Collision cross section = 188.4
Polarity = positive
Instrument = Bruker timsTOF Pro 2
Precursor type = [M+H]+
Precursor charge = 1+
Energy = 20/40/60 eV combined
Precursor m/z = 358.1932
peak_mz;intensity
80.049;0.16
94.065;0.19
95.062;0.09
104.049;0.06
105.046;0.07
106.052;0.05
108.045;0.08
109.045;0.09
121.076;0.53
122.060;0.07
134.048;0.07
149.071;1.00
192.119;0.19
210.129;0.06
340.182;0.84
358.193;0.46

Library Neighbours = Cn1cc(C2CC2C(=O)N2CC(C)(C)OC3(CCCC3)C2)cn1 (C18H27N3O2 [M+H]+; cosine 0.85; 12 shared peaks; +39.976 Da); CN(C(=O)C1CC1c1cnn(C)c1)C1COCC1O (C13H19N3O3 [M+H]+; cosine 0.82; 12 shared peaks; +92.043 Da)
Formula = C20H24FN3O2
Fragments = 340.182 C20H23FN3O+, 192.119 C12H15FN+, 149.071 C8H9N2O+, 121.076 C7H9N2+, 94.065 C6H8N+
Groups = amide, alcohol, benzene ring, piperidine, pyrazole, aryl fluoride
Name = 4-[(2-fluorophenyl)methyl]-1-[(1R,2R)-2-(1-methyl-1H-pyrazol-4-yl)cyclopropanecarbonyl]piperidin-4-ol
Smiles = Cn1cc(C2CC2C(=O)N2CCC(O)(Cc3ccccc3F)CC2)cn1
